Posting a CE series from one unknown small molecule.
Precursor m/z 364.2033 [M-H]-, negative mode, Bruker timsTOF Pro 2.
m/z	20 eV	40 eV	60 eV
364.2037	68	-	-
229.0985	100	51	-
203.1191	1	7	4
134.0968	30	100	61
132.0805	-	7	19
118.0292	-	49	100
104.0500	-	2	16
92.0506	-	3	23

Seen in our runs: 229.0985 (C13H13N2O2-) tops the low-energy scan, 118.0292 (C7H4NO-) tops the high-energy scan.
1. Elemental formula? C22H27N3O2
2. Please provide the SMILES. CCCC(C(=O)Nc1ccc(C(=O)NC2CCCC2)cc1)c1ccccn1
